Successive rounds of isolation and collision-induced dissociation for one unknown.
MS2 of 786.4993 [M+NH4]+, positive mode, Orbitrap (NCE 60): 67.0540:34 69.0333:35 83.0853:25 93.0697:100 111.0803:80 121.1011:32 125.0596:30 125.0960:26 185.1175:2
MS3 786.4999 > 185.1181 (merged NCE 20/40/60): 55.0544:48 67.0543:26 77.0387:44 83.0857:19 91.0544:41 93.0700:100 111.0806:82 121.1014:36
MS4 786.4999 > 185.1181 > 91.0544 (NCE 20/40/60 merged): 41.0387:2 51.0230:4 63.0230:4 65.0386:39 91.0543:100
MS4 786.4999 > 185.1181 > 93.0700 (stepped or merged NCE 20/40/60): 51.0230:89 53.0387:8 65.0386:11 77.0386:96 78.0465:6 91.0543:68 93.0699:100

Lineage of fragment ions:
C41H72NO13+ -(C31H55NO10)-> C10H17O3+ -(C3H10O3)-> C7H7+
C41H72NO13+ -(C31H55NO10)-> C10H17O3+ -(C3H8O3)-> C7H9+
{"formula": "C41H68O13", "class": "Carboxylic acids and derivatives / Tetracarboxylic acids and derivatives", "smiles": "OC(CC)CC1CCC(C(C)C(=O)OC(C)CC2CCC(C(C)C(=O)OC(C)CC3CCC(C(C)C(=O)OC(C)CC4CCC(C(C)C(=O)O)O4)O3)O2)O1"}
